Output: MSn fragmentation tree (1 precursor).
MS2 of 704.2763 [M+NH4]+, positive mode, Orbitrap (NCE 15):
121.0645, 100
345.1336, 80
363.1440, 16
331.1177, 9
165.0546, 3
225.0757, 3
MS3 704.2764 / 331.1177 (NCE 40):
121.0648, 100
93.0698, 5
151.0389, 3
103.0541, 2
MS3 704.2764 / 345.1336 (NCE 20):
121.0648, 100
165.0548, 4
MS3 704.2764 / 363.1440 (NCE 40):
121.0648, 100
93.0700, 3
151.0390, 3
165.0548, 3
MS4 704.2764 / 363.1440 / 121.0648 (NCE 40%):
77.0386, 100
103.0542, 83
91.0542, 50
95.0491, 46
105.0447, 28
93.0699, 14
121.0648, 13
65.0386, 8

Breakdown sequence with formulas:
C31H46NO17+, minus C13H27NO11 gives C18H19O6+
C31H46NO17+, minus C12H25NO11 gives C19H21O6+
C31H46NO17+, minus C12H23NO10 gives C19H23O7+, minus C11H14O6 gives C8H9O+
Question: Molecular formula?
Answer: C31H42O17
Question: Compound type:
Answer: Terpene glycosides
Question: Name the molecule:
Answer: Excelside b
Question: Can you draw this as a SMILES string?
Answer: CC=C1C(OC2OC(COC3OC(CO)C(O)C(O)C3O)C(O)C(O)C2O)OC=C(C(=O)OC)C1CC(=O)OCCc1ccc(O)cc1
Question: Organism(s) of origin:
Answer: Fraxinus excelsior, Fraxinus angustifolia
